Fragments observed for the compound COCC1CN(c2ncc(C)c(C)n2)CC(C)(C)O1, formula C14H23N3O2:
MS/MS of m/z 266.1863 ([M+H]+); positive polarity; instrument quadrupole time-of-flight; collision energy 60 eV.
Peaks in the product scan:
* 174.1029|37
* 162.1029|75
* 148.0874|39
* 136.0873|80
* 124.0872|29
* 107.0607|100
* 94.0659|27
* 80.0501|69
